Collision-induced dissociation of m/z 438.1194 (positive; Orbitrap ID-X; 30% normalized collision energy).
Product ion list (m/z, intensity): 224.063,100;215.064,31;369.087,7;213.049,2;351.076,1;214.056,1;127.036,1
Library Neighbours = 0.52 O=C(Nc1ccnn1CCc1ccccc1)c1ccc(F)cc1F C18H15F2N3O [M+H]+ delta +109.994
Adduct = [M+H]+
Neutral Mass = 437.1122
Formula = C22H17F2N5OS
Fragments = 369.087 C20H15F2N2OS+, 224.063 C10H8F2N3O+, 215.064 C12H11N2S+
Groups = alcohol, nitrile, benzene ring, thiazole, aryl fluoride
Name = Isavuconazole
Smiles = CC(c1nc(-c2ccc(C#N)cc2)cs1)C(O)(Cn1cncn1)c1cc(F)ccc1F
